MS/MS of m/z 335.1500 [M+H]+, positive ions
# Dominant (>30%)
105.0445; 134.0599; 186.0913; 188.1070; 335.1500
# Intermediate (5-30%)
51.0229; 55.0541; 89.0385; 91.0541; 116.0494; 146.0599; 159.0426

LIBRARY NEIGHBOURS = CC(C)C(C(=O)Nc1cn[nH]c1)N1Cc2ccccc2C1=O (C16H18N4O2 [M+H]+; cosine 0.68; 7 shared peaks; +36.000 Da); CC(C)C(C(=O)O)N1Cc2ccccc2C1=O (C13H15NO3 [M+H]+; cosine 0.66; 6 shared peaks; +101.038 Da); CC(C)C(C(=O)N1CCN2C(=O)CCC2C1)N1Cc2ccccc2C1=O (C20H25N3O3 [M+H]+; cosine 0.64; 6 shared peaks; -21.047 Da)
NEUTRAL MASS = 334.1430
FORMULA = C19H18N4O2
PRECURSOR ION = C19H19N4O2+
DIAGNOSTIC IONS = 91.0541 = benzyl/tropylium
SMILES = c1ccncc1-c1noc(C(C(C)C)N2Cc3ccccc3C2=O)n1
INSTRUMENT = Orbitrap ID-X, MSn scans merged into one pseudo-MS2
COLLISION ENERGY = merged NCE 20/40/45/60
